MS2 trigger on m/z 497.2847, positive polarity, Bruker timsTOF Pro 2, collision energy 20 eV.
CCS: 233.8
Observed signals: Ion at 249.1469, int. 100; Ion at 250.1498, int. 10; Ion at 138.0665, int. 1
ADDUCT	[2M+H]+
FORMULA	C11H16N6O
FRAGMENTS	249.1469 C11H17N6O+
SMILES	n1(CC)cc(NC(=O)Nc2c(C)n[nH]c2C)cn1
